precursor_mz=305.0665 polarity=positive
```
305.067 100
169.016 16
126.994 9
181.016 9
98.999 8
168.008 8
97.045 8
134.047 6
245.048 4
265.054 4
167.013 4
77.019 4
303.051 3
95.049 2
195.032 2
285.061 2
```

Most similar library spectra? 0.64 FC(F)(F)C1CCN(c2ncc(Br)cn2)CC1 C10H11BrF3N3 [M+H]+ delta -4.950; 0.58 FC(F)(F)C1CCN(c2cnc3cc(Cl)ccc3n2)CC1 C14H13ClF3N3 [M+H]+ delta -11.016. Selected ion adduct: [M+H]+. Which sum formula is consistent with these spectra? C13H12ClF3N2O. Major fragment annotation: 181.016 C8H6ClN2O+; 169.016 C7H6ClN2O+; 168.008 C7H5ClN2O+; 134.047 C7H6N2O+; 97.045 C6H6F+. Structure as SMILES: FC(F)(F)C1CCN(c2nc3ccc(Cl)cc3o2)CC1. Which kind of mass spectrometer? Orbitrap ID-X. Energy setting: merged NCE 20/60/75.
